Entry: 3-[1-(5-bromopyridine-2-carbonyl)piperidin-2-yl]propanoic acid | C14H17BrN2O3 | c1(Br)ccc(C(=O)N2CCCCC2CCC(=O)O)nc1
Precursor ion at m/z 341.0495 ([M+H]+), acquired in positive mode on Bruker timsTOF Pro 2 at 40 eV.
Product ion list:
(155.9447,100)|(183.9400,29)|(173.9554,7)|(95.0864,6)|(123.0812,3)
